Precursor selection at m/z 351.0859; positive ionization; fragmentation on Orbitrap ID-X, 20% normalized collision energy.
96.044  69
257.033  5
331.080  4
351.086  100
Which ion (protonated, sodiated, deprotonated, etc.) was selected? [M+H]+. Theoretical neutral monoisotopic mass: 350.0791. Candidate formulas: C18H16F2O3S (-0.6 ppm), C16H10F4N4O (-1.3 ppm), C13H11FN6O5 (+3.2 ppm), C11H19ClF3N2O3P (+3.5 ppm); 61 CHNOPSFCl formulas within 5 ppm. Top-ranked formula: C16H10F4N4O. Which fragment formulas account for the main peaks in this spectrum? 331.080 C16H10F3N4O+, 257.033 C11H5F4N2O+. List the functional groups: amide, benzene ring, pyridine, pyrazole, trifluoromethyl, aryl fluoride. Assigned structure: N(C(=O)c1cnn(-c2ccccc2F)c1C(F)(F)F)c1ccncc1.
